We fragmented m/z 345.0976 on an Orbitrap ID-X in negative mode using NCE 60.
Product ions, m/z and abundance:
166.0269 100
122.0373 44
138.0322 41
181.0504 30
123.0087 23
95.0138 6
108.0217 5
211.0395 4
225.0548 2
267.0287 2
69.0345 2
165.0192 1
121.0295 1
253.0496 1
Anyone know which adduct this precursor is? [M-H]-
Monoisotopic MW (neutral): 346.1053
Precursor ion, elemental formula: C18H17O7-
Which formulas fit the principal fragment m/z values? 181.0504 C9H9O4-, 166.0269 C8H6O4-, 138.0322 C7H6O3-, 122.0373 C7H6O2-
m/z 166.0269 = C8H6O4-
Empirical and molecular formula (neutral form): C18H18O7
Double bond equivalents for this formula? 10
Compound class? Benzophenones
What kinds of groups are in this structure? ester, ketone, phenol, methoxy, benzene ring
Any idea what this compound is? Monomethylsulochrin
Identify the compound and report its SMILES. c1(C)cc(O)c(C(=O)c2c(OC)cc(O)cc2C(=O)OC)c(OC)c1
